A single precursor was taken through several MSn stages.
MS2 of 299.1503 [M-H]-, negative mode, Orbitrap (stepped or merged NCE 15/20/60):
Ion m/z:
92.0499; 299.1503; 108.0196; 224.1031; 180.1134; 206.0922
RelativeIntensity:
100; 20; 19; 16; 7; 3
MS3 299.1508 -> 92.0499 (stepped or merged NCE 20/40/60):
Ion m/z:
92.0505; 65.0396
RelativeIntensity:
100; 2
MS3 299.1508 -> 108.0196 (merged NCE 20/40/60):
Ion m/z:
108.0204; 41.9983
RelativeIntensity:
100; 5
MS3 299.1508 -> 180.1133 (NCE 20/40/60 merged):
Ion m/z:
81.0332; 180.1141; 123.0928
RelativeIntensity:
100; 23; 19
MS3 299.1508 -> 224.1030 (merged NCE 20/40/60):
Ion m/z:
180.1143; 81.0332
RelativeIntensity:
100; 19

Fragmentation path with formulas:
C16H19N4O2- -(C10H13N3O2)-> C6H6N-
C16H19N4O2- -(C12H17NO)-> C4H2N3O-
C16H19N4O2- -(C7H5NO)-> C9H14N3O-
{"formula": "C16H20N4O2", "smiles": "O=C(Nc1ccccc1)Nc1cnn(CC2CCOCC2)c1"}
